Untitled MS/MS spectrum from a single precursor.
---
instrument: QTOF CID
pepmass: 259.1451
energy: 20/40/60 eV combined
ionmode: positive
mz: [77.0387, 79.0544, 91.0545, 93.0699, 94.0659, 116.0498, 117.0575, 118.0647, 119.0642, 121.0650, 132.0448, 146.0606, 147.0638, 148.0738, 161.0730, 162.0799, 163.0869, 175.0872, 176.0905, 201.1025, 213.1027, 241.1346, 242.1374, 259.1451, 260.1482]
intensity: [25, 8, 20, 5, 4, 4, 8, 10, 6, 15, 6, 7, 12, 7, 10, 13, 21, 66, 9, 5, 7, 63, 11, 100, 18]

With [M+H]+ as the ion type, we get M = 259.1451 - 1.0073 = 258.1378.
Neutral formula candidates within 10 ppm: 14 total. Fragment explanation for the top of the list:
C6H20FN6O2P +3.4 ppm, 69%
C15H18N2O2 +3.9 ppm, 77%
C8H15FN8O +9.8 ppm, 58%
Formula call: C15H18N2O2 | +3.9 ppm | RDBE 8
Product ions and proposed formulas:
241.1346 C15H17N2O+, loss of water (H2O)
175.0872 C10H11N2O+, loss of C5H8O
163.0869 C9H11N2O+, loss of C6H8O
162.0799 C9H10N2O+, loss of C6H9O
161.0730 C9H9N2O+, loss of C6H10O
118.0647 C8H8N+, loss of C7H11NO2
77.0387 C6H5+, loss of C9H14N2O2; phenyl
Fragment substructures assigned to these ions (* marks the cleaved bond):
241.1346 *C1CN(c2nc3cc(C)cc(C)c3o2)CC12CC2
163.0869 *N(*)c1nc2cc(C)cc(C)c2o1
162.0799 *N(*)c1nc2cc(C)cc(C)c2o1
161.0730 *N(*)c1nc2cc(C)cc(C)c2o1
What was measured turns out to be Cc1cc(C)c2oc(N3CC(O)C4(CC4)C3)nc2c1, i.e. C15H18N2O2.
Isomers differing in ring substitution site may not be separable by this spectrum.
